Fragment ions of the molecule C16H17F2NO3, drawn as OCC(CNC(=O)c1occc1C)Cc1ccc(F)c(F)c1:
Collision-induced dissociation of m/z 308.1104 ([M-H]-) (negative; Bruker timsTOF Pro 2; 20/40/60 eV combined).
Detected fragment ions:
strong (>30%): 169.0472 308.1105
medium (5-30%): 113.0211 124.0405 181.0471 226.0686
weak (<5%): 93.0146 151.0366 167.0312
Ion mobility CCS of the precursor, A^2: 171.9
